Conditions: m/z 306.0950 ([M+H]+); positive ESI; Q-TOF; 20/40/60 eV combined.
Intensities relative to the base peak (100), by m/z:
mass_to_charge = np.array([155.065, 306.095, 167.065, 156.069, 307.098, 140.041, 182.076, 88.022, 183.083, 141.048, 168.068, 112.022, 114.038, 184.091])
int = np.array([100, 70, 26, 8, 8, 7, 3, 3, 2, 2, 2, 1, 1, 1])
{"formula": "C11H19N3O3S2", "smiles": "COCCS(=O)(=O)N1CCc2nc(N(C)C)sc2C1"}
